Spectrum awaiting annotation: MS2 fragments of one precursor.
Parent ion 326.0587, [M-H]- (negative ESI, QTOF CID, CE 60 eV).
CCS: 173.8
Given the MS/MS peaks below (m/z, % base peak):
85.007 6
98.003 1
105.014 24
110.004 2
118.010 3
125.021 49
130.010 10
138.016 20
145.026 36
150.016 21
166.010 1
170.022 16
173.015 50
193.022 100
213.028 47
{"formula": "C14H12F3N3OS", "name": "4-(difluoromethyl)-3-fluoro-N-[3-(1-methylcyclopropyl)-1,2,4-thiadiazol-5-yl]benzamide", "smiles": "CC1(c2nsc(NC(=O)c3ccc(C(F)F)c(F)c3)n2)CC1"}
